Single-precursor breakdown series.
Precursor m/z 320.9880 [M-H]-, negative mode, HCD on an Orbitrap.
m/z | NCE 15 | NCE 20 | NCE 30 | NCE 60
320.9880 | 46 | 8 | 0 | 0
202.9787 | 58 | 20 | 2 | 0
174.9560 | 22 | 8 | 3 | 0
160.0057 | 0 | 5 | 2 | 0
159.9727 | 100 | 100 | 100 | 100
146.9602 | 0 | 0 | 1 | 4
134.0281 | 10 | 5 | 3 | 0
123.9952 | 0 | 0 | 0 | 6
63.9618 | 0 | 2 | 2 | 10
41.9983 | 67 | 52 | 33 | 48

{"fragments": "202.9787 C7H5Cl2N2O-, 159.9727 C6H4Cl2N-, 63.9618 O2S-, 41.9983 CNO-", "formula": "C11H12Cl2N2O3S", "smiles": "C1CS(=O)(=O)CC1NC(=O)Nc1ccc(Cl)c(Cl)c1"}
